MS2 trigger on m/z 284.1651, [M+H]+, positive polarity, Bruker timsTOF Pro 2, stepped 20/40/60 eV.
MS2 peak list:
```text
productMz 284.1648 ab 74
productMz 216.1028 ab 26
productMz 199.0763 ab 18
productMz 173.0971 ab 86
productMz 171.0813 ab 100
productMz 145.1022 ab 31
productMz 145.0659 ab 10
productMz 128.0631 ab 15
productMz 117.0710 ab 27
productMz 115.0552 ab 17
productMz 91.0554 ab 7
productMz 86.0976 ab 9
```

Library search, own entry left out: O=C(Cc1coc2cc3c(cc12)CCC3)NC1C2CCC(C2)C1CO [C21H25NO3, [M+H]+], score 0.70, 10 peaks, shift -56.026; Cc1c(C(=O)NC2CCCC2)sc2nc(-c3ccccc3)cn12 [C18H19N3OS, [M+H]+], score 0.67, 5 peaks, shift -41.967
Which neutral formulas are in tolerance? C18H21NO2 (+2.1 ppm), C11H18FN7O (+7.5 ppm), C12H26ClNO4 (+9.8 ppm); 18 CHNOPSFCl formulas within 10 ppm
Based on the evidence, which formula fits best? C18H21NO2
Formula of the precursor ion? C18H22NO2+
What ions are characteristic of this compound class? 91.0554 = benzyl/tropylium
Structural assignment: O=C(Cc1coc2cc3c(cc12)CCC3)NC1CCCC1
